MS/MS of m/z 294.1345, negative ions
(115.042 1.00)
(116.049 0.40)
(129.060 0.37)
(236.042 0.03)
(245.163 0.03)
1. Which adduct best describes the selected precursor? [M-H]-
2. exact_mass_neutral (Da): 295.1433
3. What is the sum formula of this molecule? C16H17N5O
4. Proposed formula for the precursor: C16H16N5O-
5. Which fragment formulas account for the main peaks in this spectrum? 116.049 C8H6N-, 115.042 C8H5N-
6. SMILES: C(=O)(c1cccc2[nH]ccc12)N1CCCC1Cn1ccnn1
7. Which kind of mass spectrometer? Bruker timsTOF Pro 2
8. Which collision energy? 60 eV
9. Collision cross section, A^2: 176.7
